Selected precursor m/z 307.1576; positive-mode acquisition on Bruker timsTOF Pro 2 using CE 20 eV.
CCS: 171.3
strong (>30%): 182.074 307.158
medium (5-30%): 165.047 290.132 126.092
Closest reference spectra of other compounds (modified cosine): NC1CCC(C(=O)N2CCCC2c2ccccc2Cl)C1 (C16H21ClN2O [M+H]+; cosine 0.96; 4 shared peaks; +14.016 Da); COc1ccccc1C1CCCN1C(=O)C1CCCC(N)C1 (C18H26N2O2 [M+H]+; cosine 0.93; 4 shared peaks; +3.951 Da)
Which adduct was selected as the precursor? [M+H]+
Q: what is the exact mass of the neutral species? 306.1499
Assigned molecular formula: C17H23ClN2O
Determine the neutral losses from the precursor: H3N (ammonia) to 290.132
Best-matching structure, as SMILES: NC1CCCC(C(=O)N2CCCC2c2ccccc2Cl)C1
